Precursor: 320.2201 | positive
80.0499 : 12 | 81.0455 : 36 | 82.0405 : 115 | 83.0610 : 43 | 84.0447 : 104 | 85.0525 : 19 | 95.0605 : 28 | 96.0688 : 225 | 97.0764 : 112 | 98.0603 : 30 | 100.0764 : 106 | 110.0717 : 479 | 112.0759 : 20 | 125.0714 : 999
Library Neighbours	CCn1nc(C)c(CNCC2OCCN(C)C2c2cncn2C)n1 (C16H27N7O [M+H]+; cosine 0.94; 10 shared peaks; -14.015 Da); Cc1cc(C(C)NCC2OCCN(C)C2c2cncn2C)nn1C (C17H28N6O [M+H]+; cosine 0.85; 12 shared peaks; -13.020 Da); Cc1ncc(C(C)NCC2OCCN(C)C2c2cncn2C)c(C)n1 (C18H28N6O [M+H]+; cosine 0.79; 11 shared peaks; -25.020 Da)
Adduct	[M+H]+
Neutral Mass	319.2121
Formula	C15H25N7O
Precursor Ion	C15H26N7O+
Smiles	CCn1ncc(CNCC2OCCN(C)C2c2cncn2C)n1
Instrument	Bruker timsTOF Pro 2
Collision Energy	60 eV
